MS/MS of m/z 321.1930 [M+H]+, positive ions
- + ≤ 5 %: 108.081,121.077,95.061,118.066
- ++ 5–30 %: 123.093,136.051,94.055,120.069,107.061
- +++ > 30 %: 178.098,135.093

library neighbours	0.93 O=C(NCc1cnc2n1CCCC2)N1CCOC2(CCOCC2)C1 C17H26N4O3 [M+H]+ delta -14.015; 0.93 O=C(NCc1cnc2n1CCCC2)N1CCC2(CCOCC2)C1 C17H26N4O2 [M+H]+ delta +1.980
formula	C16H24N4O3
fragments	178.098 C9H12N3O+; 136.051 C6H6N3O+; 135.093 C8H11N2+; 123.093 C7H11N2+; 121.077 C7H9N2+; 120.069 C7H8N2+; 108.081 C7H10N+; 107.061 C6H7N2+
smiles	O=C(NCc1cnc2n1CCCC2)N1CCOC2(CCOC2)C1
instrument	Bruker timsTOF Pro 2
collision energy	60 eV
ccs	176.0
